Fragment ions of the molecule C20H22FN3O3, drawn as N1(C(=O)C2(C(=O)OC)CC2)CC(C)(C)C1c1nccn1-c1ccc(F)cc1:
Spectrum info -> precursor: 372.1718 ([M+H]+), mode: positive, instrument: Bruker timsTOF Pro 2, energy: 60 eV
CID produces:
**> 30 %** 217.1141 [C13H14FN2+], 136.0567, 109.0457 [C7H6F+], 95.0135
**5–30 %** 202.0895, 201.0830 [C12H10FN2+], 187.0669 [C11H8FN2+], 175.0674 [C10H8FN2+], 163.0671 [C9H8FN2+], 135.0489, 127.0398 [C6H7O3+], 116.0502
